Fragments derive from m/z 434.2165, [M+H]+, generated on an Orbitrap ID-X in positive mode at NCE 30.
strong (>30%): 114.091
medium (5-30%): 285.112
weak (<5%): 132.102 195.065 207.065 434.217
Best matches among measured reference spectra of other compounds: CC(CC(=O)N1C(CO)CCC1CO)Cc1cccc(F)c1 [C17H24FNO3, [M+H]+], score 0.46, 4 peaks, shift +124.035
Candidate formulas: C21H33F2NO4S (-1.4 ppm), C23H31NO7 (-1.9 ppm), C18H34F3NO5S (-4.1 ppm), C18H35Cl2F2N3O2 (+4.1 ppm), C15H37FN5O2PS2 (-4.2 ppm); 58 CHNOPSFCl formulas within 5 ppm
Molecular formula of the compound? C23H31NO7
For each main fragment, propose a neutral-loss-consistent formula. 285.112 C17H17O4+; 207.065 C11H11O4+; 195.065 C10H11O4+; 132.102 C6H14NO2+; 114.091 C6H12NO+
What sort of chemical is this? Organoheterocyclic compounds > Isocoumarans > Isobenzofuranones
Annotated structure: Oc1c(CC=C(C)CCC(=O)OCCN2CCOCC2)c(OC)c(C)c2c1C(=O)OC2
Compound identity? mycophenolate mofetil
